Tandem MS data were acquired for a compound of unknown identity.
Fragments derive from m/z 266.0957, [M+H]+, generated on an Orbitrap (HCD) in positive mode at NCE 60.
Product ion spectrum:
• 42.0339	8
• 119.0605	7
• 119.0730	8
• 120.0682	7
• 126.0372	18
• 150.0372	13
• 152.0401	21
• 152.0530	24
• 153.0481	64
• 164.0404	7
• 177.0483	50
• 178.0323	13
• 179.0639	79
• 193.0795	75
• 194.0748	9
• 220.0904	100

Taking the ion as [M+H]+, the neutral mass is 266.0957 - 1.0073 = 265.0884 Da.
5 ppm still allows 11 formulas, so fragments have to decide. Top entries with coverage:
C12H15N3O2S -0.3 ppm, 100%
C6H14F3N3O5 -0.5 ppm, 32%
C11H17ClFNO3 +1.2 ppm, 53%
C9H16FN3O3S -4.6 ppm, 30%
The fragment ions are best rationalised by C12H15N3O2S (delta -0.3 ppm, RDBE 7).
Fragments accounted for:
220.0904 C11H14N3S+, loss of formic acid (or H2O + CO) (CH2O2)
194.0748 C9H12N3S+, loss of C3H4O2
179.0639 C9H11N2S+, loss of C3H5NO2
177.0483 C9H9N2S+, loss of C3H7NO2
42.0339 C2H4N+, loss of C10H12N2O2S
Assign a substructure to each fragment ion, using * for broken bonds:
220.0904 *C(C)Nc1nc(C)nc2sc(C)c(C)c12
194.0748 *Nc1nc(C)nc2sc(C)c(C)c12
179.0639 *c1nc(C)nc2sc(C)c(C)c12
177.0483 *c1nc(C)nc2sc(C)c(C)c12
These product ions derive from Cc1nc(NC(C)C(=O)O)c2c(C)c(C)sc2n1, molecular formula C12H15N3O2S.
Other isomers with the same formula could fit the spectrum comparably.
